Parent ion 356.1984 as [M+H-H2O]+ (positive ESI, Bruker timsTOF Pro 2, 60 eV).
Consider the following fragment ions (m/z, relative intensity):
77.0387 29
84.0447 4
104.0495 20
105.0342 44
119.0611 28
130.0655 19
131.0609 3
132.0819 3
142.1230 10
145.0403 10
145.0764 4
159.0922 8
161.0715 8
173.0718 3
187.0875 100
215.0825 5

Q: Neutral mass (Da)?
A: 373.2002
Q: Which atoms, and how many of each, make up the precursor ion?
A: C20H26N3O3+
Q: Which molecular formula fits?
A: C20H27N3O4
Q: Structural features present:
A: amide, benzene ring, pyrrolidine
Q: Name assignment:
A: 1-benzoyl-N-{[5-(dimethylcarbamoyl)oxolan-2-yl]methyl}pyrrolidine-2-carboxamide
Q: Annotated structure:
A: CN(C)C(=O)C1CCC(CNC(=O)C2CCCN2C(=O)c2ccccc2)O1
